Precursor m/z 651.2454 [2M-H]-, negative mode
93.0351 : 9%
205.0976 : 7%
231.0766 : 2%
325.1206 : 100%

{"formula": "C18H18N2O4", "fragments": "325.1206 C18H17N2O4-; 205.0976 C11H13N2O2-; 93.0351 C6H5O-", "smiles": "O=C(NCCNC(=O)c1ccc2c(c1)COC2)c1ccc(O)cc1", "instrument": "Bruker timsTOF Pro 2", "collision_energy": "stepped 20/40/60 eV", "ccs": "251.0"}
